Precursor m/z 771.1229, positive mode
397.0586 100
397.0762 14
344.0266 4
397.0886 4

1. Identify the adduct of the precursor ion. [2M+Na]+
2. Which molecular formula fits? C16H14N4O5S
3. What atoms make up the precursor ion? C32H28N8NaO10S2+
4. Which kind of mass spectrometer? Bruker timsTOF Pro 2
5. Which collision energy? 40 eV
6. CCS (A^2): 251.8
